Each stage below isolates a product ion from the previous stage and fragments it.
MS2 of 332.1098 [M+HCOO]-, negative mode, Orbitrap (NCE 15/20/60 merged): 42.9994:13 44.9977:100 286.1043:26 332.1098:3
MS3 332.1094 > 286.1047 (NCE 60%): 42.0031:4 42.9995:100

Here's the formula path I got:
C19H15BNO4- -(CH2O2)-> C18H13BNO2-
Proposed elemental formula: C18H14BNO2
Write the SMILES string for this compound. c1cccc2c3ccccc3n(-c3ccc(B(O)O)cc3)c12
